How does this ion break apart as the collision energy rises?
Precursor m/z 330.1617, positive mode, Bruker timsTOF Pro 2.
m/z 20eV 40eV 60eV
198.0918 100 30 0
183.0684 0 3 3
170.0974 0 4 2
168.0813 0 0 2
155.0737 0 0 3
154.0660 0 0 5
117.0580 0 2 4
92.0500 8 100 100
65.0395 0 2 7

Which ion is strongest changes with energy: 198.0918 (C13H12NO+) at the low end, 92.0500 (C6H6N+) at the high end.
ADDUCT	[M+H]+
FRAGMENTS	198.0918 C13H12NO+; 92.0500 C6H6N+
FORMULA	C18H20FN3O2
SMILES	NC(=O)C1CC(F)CN1Cc1ccc(OCc2ccccn2)cc1
NAME	(2S,4R)-4-fluoro-1-({4-[(pyridin-2-yl)methoxy]phenyl}methyl)pyrrolidine-2-carboxamide
